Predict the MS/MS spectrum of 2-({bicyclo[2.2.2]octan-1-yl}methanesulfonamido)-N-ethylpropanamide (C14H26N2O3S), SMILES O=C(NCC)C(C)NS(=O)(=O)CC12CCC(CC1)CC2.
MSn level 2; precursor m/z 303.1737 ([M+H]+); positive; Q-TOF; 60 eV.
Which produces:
65.039 (Intensität 31) 67.054 (Intensität 187) 77.038 (Intensität 90) 79.054 (Intensität 480) 81.070 (Intensität 1000) 95.086 (Intensität 32)
Ion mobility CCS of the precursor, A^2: 175.0
